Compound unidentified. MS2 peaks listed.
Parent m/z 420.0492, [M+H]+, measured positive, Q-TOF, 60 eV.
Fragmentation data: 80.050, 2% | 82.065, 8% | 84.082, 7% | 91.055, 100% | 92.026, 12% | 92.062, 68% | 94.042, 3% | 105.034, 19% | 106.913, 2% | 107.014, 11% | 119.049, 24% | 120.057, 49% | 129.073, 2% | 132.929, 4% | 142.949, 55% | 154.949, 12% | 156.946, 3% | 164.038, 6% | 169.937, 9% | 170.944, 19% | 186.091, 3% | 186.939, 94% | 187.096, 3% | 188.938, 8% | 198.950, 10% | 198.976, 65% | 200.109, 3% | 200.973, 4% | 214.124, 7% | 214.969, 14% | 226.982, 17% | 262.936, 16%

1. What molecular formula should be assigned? C16H22BrNO5S
2. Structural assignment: CCOC(=O)C1CCCN(S(=O)(=O)c2ccc(Br)c(OCC)c2)C1
3. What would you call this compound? ethyl 1-(4-bromo-3-ethoxybenzenesulfonyl)piperidine-3-carboxylate
